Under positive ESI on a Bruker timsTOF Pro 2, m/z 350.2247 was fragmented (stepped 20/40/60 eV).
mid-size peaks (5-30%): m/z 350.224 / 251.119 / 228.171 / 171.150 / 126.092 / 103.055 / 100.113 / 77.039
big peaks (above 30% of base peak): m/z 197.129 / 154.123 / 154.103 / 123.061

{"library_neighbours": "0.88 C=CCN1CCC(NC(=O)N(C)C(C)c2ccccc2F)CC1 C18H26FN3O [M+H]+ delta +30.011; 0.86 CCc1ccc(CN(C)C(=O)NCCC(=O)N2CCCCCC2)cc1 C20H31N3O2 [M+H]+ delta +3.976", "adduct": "[M+H]+", "formula": "C19H28FN3O2", "smiles": "CC(c1ccccc1F)N(C)C(=O)NCCC(=O)N1CCCCCC1", "name": "1-[3-(azepan-1-yl)-3-oxopropyl]-3-[1-(2-fluorophenyl)ethyl]-3-methylurea"}
